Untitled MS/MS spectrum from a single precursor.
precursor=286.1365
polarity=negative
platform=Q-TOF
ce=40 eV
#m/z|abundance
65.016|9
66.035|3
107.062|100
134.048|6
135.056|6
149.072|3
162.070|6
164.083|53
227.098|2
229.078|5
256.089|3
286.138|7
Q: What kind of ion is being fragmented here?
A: [M-H]-
Q: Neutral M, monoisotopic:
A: 287.1434
Q: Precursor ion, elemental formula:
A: C16H17FN3O-
Q: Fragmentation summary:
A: 229.078 C13H10FN2O-; 164.083 C8H10N3O-; 162.070 C10H9FN-; 149.072 C8H9N2O-; 135.056 C7H7N2O-; 134.048 C7H6N2O-; 107.062 C6H7N2-
Q: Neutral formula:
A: C16H18FN3O
Q: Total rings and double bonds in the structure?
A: 9
Q: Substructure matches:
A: amide, benzene ring, pyrazole, aryl fluoride
Q: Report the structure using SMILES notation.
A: CC(c1ccc(F)cc1)N(C)C(=O)c1cc(C2CC2)[nH]n1
Q: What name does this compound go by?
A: 5-cyclopropyl-N-[1-(4-fluorophenyl)ethyl]-N-methyl-1H-pyrazole-3-carboxamide
